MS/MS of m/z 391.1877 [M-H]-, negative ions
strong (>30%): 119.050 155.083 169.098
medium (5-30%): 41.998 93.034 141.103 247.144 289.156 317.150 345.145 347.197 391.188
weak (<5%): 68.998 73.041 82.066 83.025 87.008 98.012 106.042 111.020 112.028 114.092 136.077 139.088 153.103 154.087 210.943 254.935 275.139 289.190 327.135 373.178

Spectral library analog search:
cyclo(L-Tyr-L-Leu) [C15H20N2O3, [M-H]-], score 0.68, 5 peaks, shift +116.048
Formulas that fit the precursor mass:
C20H28N2O6 (+0.6 ppm), C22H33O2PS (+2.8 ppm), C12H26FN10O2P (-3.1 ppm); 44 CHNOPSFCl formulas within 5 ppm
Assigned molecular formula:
C20H28N2O6
Which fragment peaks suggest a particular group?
41.998 = cyanate
Deduced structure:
CCOC(=O)C1OC1C(=O)NC(CC(C)C)C(=O)NCCc1ccc(O)cc1
Identify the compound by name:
JPM-OEt
Instrument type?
Orbitrap ID-X, MSn scans merged into one pseudo-MS2
CE:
merged NCE 20/30/40/60
